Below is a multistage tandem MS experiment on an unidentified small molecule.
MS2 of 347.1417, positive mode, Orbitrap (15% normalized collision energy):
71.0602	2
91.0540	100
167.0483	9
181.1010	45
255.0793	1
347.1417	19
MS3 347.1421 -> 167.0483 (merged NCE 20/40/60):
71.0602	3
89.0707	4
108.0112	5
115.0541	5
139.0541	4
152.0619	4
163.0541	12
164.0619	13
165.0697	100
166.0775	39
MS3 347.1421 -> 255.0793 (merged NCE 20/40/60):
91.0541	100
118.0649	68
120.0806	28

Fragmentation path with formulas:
C18H23N2O3S+ -(C14H12)-> C4H11N2O3S+
C18H23N2O3S+ -(C7H8)-> C11H15N2O3S+
1. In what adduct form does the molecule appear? [M+H]+
2. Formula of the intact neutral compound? C18H22N2O3S
3. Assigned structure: C(C(=O)N(C)Cc1ccccc1)N(Cc1ccccc1)S(C)(=O)=O
4. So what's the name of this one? N-benzyl-2-[benzyl(methylsulfonyl)amino]-N-methylacetamide
